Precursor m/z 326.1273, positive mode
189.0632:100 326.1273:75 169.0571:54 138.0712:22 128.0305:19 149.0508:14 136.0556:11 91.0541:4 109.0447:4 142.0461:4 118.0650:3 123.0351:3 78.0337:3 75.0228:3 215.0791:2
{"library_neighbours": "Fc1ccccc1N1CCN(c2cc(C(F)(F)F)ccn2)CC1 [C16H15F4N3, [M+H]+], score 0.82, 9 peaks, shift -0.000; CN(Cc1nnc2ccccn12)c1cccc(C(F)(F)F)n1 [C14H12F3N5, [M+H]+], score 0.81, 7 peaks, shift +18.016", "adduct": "[M+H]+", "neutral_mass": "325.1202", "candidate_formulas": "C16H15F4N3 (-0.6 ppm), C8H19F4N5O2S (+1.4 ppm), C11H21F2N5S2 (-1.9 ppm), C14H20N3O4P (+2.7 ppm), C11H18F3N5OS (+4.9 ppm); 21 CHNOPSFCl formulas within 5 ppm", "formula": "C16H15F4N3", "fragments": "189.0632 C8H8F3N2+, 169.0571 C8H7F2N2+, 138.0712 C8H9FN+", "groups": "aniline nitrogen; benzene ring; pyridine; piperazine; trifluoromethyl; aryl fluoride", "name": "1-(4-fluorophenyl)-4-[3-(trifluoromethyl)pyridin-2-yl]piperazine", "smiles": "Fc1ccc(N2CCN(c3ncccc3C(F)(F)F)CC2)cc1", "instrument": "Orbitrap ID-X, MSn scans merged into one pseudo-MS2", "collision_energy": "merged NCE 20/30/40/60"}
